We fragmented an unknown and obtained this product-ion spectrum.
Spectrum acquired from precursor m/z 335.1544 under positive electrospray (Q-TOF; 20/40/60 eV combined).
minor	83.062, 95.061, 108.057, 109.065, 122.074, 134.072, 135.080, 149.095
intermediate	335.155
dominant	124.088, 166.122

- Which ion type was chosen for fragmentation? [M+H]+
- Best-fit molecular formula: C16H22N4O2S
- Translate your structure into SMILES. c1(C)ccc(C)cc1S(=O)(=O)N1CCN(c2cnn(C)c2)CC1
